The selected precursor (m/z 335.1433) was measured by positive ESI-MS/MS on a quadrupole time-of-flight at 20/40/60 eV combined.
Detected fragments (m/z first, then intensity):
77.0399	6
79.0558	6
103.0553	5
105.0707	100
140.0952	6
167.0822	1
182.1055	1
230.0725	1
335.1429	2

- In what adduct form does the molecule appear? [M+H]+
- Monoisotopic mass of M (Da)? 334.1351
- Precursor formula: C17H23N2O3S+
- State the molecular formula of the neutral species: C17H22N2O3S
- Structure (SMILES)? Cc1ccc(CS(=O)CC(=O)Nc2cc(C(C)(C)C)no2)cc1
